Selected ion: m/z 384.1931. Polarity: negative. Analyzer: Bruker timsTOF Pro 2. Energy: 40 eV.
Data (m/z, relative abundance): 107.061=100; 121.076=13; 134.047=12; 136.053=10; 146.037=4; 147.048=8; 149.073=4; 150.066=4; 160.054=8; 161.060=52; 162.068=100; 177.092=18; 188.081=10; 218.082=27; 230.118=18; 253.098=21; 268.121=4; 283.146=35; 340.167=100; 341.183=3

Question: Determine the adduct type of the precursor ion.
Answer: [M-H]-
Question: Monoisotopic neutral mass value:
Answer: 385.2002
Question: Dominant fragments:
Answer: 340.167 C19H22N3O3-; 253.098 C15H13N2O2-; 218.082 C12H12NO3-; 177.092 C11H13O2-; 162.068 C8H8N3O-; 160.054 C8H6N3O-; 136.053 C6H6N3O-; 107.061 C6H7N2-
Question: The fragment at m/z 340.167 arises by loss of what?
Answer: C2H4O
Question: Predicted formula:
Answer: C21H27N3O4
Question: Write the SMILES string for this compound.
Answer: C1(C)OC(C)Cc2c(C(=O)N3CC(Cc4cc(OC)cc(OC)c4)C3)n[nH]c21
